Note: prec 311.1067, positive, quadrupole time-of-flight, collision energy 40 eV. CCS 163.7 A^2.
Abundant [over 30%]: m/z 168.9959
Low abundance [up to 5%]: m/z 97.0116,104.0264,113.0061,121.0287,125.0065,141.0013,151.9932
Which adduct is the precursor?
[M+H]+
State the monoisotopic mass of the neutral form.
310.0987
Composition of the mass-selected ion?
C14H19N2O4S+
Major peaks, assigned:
168.9959 C7H5O3S+; 104.0264 C7H4O+; 97.0116 C5H5S+
Composition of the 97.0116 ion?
C5H5S+
Single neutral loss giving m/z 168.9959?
C7H14N2O
Elemental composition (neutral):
C14H18N2O4S
Rings/DBs:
7
Functional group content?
amide; lactam; sulfone; benzene ring
Can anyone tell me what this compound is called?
3-methyl-1-[2-(propane-2-sulfonyl)benzoyl]imidazolidin-4-one
Proposed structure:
N1(C)CN(C(=O)c2ccccc2S(=O)(=O)C(C)C)CC1=O
